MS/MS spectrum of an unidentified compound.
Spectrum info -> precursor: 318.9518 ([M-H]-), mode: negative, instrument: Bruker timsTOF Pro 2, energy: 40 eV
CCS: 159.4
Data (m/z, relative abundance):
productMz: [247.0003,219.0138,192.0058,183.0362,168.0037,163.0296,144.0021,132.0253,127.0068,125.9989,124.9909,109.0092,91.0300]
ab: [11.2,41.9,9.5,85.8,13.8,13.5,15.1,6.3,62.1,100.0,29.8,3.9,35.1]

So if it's [M-H]-, the molecule itself is 318.9518 + 1.0073 = 319.9591 Da.
74 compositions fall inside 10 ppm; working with C11H7Cl2FN2O2S (+0.5 ppm; RDBE 8).
Proposed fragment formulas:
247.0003 C11H4FN2O2S-, loss of Cl2H2
127.0068 C5H4ClN2-, loss of C6H2ClFO2S
124.9909 C5H2ClN2-, loss of C6H4ClFO2S
91.0300 C5H3N2-, loss of C6H3Cl2FO2S
Candidate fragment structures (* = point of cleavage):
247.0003 *c1cc(F)ccc1S(=O)(=O)Nc1ncccc1*
127.0068 *Nc1ncccc1Cl
124.9909 *Nc1ncccc1Cl
91.0300 *Nc1ncccc1*
The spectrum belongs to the C11H7Cl2FN2O2S compound O=S(=O)(Nc1ncccc1Cl)c1ccc(F)cc1Cl.
